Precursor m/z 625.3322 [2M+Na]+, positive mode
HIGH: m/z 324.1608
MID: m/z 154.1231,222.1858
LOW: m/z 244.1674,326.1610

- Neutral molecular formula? C15H27NO3S
- Interpreted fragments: 324.1608 C15H27NNaO3S+; 222.1858 C14H24NO+; 154.1231 C9H16NO+
- Substructure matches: amide; sulfone
- Which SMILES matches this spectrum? CCC1CCCN(C(=O)CC2(CS(C)(=O)=O)CC2)CC1
- MS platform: Bruker timsTOF Pro 2
- Energy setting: 60 eV
- CCS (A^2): 246.3
